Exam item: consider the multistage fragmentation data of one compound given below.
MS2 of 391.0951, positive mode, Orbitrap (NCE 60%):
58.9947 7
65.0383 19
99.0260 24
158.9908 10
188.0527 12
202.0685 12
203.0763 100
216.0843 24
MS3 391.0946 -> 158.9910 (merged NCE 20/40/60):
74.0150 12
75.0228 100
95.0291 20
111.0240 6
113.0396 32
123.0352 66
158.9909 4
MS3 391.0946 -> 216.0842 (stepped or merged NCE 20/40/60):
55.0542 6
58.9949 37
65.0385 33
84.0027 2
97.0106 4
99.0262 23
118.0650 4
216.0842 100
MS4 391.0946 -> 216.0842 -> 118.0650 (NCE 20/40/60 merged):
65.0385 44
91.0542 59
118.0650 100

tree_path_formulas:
C19H20FN2O2S2+ -(C13H16N2S)-> C6H4FO2S+
C19H20FN2O2S2+ -(C6H6FNO2S)-> C13H14NS+
Question: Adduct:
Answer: [M+H]+
Question: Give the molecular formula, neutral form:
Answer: C19H19FN2O2S2
Question: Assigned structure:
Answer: c1(C)cccc(-c2nc(C)c(CCNS(=O)(=O)c3ccccc3F)s2)c1
